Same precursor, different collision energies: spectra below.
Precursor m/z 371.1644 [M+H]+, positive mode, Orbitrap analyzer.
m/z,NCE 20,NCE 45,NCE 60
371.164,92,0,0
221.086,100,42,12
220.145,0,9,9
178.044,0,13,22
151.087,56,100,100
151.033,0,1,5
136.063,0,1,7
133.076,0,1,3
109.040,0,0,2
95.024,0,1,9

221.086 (C10H13N4S+) dominates at low energy and 151.087 (C8H11N2O+) at high energy.
Question: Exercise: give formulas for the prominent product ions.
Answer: 221.086 C10H13N4S+; 178.044 C8H8N3S+; 151.087 C8H11N2O+
Question: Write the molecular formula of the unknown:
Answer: C18H22N6OS
Question: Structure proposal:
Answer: CC(C)(C)c1[nH]ncc1C(=O)N1CCN(c2ncnc3sccc23)CC1
